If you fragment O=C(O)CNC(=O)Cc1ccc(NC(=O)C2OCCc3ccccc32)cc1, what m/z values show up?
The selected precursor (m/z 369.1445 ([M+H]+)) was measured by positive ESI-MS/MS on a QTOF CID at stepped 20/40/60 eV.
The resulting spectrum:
  103.0550;34 [C8H7+]
  105.0701;140 [C8H9+]
  133.0652;999 [C9H9O+]
  220.1133;62 [C16H14N+]
  233.0811;23
  248.1071;160 [C17H14NO+]
  266.1185;152 [C17H16NO2+]
  276.1041;20 [C18H14NO2+]
  294.1134;162 [C18H16NO3+]
  369.1451;70 [C20H21N2O5+]
